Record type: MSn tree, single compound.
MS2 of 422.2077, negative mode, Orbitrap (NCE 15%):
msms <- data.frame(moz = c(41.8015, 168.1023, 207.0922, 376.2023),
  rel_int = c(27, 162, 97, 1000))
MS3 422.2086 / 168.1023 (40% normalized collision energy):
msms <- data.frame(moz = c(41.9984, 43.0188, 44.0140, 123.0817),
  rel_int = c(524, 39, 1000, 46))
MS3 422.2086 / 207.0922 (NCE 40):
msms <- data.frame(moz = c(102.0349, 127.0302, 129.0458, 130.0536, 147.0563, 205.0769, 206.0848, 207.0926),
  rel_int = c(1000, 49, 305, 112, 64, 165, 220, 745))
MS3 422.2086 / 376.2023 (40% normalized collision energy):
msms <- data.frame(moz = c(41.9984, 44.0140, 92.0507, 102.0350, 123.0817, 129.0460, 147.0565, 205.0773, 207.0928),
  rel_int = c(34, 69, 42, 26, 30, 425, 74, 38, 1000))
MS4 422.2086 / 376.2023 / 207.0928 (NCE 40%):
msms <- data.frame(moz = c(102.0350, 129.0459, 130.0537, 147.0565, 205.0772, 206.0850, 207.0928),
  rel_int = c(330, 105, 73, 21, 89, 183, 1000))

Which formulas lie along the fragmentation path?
C24H28N3O4-, minus C15H14N2O2 gives C9H14NO2-
C24H28N3O4-, minus C10H17NO4 gives C14H11N2-
C24H28N3O4-, minus CH2O2 gives C23H26N3O2-, minus C9H15NO2 gives C14H11N2-
{"adduct": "[M+HCOO]-", "formula": "C23H27N3O2", "smiles": "O=C(NC1CCCCCC1CO)C(c1ccccc1)n1cnc2ccccc21"}
